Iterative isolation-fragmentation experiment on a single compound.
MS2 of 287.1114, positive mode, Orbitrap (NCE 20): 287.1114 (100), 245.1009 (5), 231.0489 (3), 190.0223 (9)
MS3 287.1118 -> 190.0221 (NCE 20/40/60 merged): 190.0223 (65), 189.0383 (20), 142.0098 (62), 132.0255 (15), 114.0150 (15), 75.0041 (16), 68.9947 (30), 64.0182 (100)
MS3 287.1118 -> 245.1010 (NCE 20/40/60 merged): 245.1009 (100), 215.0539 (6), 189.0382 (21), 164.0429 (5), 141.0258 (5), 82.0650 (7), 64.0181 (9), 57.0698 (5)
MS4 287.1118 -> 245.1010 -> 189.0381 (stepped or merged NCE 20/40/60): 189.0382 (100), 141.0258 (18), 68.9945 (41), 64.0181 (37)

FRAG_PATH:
C12H14F3N4O+ -(C6H11N)-> C6H3F3N3O+
C12H14F3N4O+ -(C2H2O)-> C10H12F3N4+ -(C4H8)-> C6H4F3N4+
ADDUCT	[M+H]+
FORMULA	C12H13F3N4O
SMILES	CCC(C)C1=NN(c2ccc(C(F)(F)F)nn2)C(=O)C1
